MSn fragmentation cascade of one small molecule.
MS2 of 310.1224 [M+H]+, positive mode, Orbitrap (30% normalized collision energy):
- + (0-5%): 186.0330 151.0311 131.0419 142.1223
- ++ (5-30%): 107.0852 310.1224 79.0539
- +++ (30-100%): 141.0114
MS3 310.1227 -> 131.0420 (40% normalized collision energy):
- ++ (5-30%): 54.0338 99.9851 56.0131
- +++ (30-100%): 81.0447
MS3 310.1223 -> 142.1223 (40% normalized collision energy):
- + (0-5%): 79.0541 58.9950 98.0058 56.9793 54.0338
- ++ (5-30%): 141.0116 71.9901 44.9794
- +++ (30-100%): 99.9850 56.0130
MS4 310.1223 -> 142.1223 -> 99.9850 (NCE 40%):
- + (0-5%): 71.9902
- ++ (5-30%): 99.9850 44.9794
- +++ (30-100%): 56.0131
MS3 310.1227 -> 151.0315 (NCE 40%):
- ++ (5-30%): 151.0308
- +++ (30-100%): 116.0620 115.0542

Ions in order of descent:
C14H20N3O3S+ -(C6H4N2O2S)-> C8H16NO+
- Elemental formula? C14H19N3O3S
- Which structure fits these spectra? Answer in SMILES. Cc1ncc(NC(=O)C(=O)NC2CC3CC(CO)CC32)s1
